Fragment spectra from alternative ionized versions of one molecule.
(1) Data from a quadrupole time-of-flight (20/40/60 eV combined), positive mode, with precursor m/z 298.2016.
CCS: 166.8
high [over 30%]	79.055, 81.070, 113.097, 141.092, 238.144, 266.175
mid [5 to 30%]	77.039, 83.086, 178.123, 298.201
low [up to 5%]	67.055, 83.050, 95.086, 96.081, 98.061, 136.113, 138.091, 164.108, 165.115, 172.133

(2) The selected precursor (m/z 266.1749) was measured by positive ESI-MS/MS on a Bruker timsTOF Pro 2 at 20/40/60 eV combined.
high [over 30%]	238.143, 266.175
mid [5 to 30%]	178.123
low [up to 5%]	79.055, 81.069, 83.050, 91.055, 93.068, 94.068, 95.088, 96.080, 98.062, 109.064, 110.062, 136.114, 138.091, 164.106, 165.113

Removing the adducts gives 297.1943 from 298.2016 as [M+H]+; 297.1938 from 266.1749 as [M+H-CH3OH]+.
1. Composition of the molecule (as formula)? C16H27NO4
2. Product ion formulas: from the [M+H-CH3OH]+ precursor, 238.143 C13H20NO3+, 178.123 C11H16NO+, 79.055 C6H7+
3. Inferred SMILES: COCCC1(C(=O)N2CCCC(CCC(=O)O)C2)CCC1
